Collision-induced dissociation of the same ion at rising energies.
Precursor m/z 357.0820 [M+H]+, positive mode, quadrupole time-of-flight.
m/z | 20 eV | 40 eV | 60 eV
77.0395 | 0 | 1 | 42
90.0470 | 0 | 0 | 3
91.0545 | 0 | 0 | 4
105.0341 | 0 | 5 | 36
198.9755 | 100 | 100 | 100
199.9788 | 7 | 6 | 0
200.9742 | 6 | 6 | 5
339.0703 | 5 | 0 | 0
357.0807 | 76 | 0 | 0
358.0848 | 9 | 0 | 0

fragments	198.9755 C8H8BrO+, 105.0341 C7H5O+, 77.0395 C6H5+
formula	C15H21BrN2O3
smiles	COc1ccc(CN2CCCC(O)(CC(N)=O)C2)cc1Br
